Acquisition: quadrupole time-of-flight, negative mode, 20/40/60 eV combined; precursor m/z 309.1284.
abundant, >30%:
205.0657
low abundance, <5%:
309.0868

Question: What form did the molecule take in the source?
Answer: [M-H]-
Question: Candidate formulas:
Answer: C15H19F5O (+0.2 ppm), C15H22N2O3S (+1.8 ppm), C11H22N2O8 (-6.3 ppm), C17H23ClO3 (+6.8 ppm), C14H25Cl2FN2 (-7.1 ppm); 37 CHNOPSFCl formulas within 10 ppm
Question: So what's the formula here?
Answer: C15H22N2O3S
Question: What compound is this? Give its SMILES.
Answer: CC(=O)N1CCC(NS(=O)(=O)CCc2ccccc2)CC1
